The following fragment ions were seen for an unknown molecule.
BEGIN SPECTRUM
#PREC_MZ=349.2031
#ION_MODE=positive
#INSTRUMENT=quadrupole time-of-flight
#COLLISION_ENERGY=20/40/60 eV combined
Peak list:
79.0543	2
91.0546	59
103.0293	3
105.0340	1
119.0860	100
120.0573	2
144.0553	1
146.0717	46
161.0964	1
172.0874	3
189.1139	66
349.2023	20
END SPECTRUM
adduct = [M+H]+
formula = C21H24N4O
smiles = CC(C)(CC(=O)N1CCN(c2cc(C#N)ccn2)CC1)c1ccccc1
